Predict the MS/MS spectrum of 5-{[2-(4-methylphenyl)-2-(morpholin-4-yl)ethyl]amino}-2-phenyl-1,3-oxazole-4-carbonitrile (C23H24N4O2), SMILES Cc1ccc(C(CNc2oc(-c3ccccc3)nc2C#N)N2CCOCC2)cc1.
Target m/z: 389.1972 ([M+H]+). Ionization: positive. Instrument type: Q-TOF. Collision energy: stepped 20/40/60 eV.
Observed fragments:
88.0762 403 C4H10NO+
89.0391 125 C7H5+
105.0340 61
105.0705 51 C8H9+
115.0549 74 C9H7+
117.0704 577 C9H9+
129.0706 184 C10H9+
141.0456 571 C9H5N2+
144.0816 460 C10H10N+
156.0806 211 C11H10N+
169.0406 269 C10H5N2O+
171.0925 341 C11H11N2+
172.0838 83
199.0875 999
302.1298 288 C19H16N3O+
389.1985 327 C23H25N4O2+
